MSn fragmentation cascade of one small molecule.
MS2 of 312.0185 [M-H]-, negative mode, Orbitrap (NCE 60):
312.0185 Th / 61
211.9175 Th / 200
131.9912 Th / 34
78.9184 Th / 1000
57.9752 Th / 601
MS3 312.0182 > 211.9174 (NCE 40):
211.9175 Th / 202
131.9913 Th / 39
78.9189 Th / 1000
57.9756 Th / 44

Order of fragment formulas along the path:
C12H15BrN3S- -(C5H12N2)-> C7H3BrNS-
State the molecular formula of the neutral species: C12H16BrN3S
SMILES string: CN1CCN(C(=S)Nc2ccc(Br)cc2)CC1
